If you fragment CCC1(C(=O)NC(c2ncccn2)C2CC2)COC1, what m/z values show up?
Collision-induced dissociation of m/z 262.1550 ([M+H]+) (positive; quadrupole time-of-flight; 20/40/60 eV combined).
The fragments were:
+++ (>30%): 118.0531 [C7H6N2+], 133.0766 [C8H9N2+]
++ (5-30%): 91.0426 [C6H5N+], 117.0454 [C7H5N2+], 131.0608 [C8H7N2+], 232.1452 [C13H18N3O+], 262.1559 [C14H20N3O2+]
+ (<5%): 106.0660 [C7H8N+], 174.1027 [C10H12N3+]
CCS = 161.5
